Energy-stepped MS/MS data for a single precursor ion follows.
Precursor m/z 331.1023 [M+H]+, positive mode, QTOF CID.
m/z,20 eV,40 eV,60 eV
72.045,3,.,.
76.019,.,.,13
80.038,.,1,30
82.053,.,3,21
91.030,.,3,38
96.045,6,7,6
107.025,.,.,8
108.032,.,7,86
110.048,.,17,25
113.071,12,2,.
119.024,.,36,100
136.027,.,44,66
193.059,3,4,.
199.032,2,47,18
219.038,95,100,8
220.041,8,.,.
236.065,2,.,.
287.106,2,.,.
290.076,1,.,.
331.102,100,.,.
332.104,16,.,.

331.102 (C13H14F3N4O3+) dominates at low energy and 119.024 (C6H3N2O+) at high energy.
{"fragments": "219.038 C8H6F3N2O2+, 199.032 C8H5F2N2O2+, 136.027 C6H4N2O2+, 119.024 C6H3N2O+, 113.071 C5H9N2O+, 110.048 C5H6N2O+, 108.032 C5H4N2O+, 82.053 C4H6N2+", "formula": "C13H13F3N4O3", "smiles": "Cc1cc(CNC(=O)Nc2ccc(OCC(F)(F)F)nc2)on1", "name": "3-[(3-methyl-1,2-oxazol-5-yl)methyl]-1-[6-(2,2,2-trifluoroethoxy)pyridin-3-yl]urea"}
